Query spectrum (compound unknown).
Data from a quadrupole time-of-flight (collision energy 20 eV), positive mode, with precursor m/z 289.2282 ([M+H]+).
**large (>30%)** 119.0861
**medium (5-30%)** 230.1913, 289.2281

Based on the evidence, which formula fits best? C18H28N2O. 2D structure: Cc1ccc(CNC(CC(N)=O)C2CCCCC2)c(C)c1.
